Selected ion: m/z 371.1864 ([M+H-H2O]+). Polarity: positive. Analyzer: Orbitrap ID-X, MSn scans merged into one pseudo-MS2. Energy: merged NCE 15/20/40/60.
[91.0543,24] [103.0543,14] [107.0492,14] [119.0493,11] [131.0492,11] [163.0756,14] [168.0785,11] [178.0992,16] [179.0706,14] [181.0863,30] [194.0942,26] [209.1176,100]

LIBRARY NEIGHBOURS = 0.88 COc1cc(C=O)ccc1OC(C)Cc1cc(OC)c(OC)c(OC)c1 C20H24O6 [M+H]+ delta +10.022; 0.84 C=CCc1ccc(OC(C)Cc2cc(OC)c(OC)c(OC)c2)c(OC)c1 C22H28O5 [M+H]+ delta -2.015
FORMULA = C22H28O6
FRAGMENTS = 209.1176 C12H17O3+; 194.0942 C11H14O3+; 181.0863 C10H13O3+; 178.0992 C11H14O2+; 163.0756 C10H11O2+; 107.0492 C7H7O+; 103.0543 C8H7+; 91.0543 C7H7+
DIAGNOSTIC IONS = 107.0492 = hydroxybenzyl; 91.0543 = benzyl/tropylium
CLASS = Phenylpropanoids and polyketides > Cinnamyl alcohols
SMILES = c1c(C=CCO)ccc(OC(C)Cc2cc(OC)c(OC)c(OC)c2)c1OC
